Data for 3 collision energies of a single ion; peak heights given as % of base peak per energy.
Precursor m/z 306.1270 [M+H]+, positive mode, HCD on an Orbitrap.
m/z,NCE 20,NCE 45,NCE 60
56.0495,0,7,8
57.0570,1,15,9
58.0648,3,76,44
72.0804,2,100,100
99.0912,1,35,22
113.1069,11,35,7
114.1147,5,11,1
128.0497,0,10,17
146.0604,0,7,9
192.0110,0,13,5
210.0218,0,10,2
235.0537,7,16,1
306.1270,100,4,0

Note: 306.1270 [C15H20N3O2S+] is the top peak at low CE, replaced by 72.0804 [C4H10N+] once the energy is high.
- Top-ranked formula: C15H19N3O2S
- Inferred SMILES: C(C)N1CCN(S(=O)(=O)c2cccc3cccnc23)CC1
